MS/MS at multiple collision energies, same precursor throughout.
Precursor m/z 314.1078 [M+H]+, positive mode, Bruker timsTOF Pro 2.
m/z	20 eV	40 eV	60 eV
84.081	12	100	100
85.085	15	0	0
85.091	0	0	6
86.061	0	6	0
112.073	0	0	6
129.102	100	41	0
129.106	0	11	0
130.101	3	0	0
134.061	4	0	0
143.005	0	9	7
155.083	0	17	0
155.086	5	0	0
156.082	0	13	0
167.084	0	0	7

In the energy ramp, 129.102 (C6H13N2O+) starts as the base peak and 84.081 (C5H10N+) ends as it.
Give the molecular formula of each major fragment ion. 155.083 C7H11N2O2+; 129.102 C6H13N2O+; 84.081 C5H10N+
MolecularFormula: C14H17ClFN3O2
Structure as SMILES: N(C(=O)NCc1ccc(F)c(Cl)c1)C1CCCCNC1=O
